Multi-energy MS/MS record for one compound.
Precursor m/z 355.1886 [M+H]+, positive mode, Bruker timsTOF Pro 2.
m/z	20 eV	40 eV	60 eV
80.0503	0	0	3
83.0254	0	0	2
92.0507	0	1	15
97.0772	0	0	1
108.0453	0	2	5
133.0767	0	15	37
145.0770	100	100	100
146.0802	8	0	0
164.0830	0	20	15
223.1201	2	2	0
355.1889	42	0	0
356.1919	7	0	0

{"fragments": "164.0830 C8H10N3O+, 145.0770 C9H9N2+, 133.0767 C8H9N2+, 92.0507 C6H6N+", "formula": "C18H22N6O2", "smiles": "CC(=O)NC1(c2nc(C)no2)CCN(Cc2cnc3ccc(C)cn23)C1"}
